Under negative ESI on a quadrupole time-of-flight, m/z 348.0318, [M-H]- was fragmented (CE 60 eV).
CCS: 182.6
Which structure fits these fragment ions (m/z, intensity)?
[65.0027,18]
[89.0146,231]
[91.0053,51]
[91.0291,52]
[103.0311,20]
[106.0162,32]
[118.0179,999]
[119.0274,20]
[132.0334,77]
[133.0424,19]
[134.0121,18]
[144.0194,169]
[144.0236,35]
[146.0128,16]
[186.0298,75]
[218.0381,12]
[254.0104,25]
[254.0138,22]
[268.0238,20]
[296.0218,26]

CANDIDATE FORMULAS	C16H13Cl2N3O2 (+1.7 ppm), C13H12N5O3PS (-2.2 ppm), C14H18Cl2NO3P (-3.0 ppm), C7H11F4N7OS2 (-3.4 ppm); 119 CHNOPSFCl formulas within 10 ppm
FORMULA	C16H13Cl2N3O2
FRAGMENTS	186.0298 C9H4N3O2-; 144.0194 C7H2N3O-; 89.0146 C5HN2-
SMILES	Cc1noc2ncc(C(=O)NC(C)c3ccc(Cl)cc3Cl)cc12
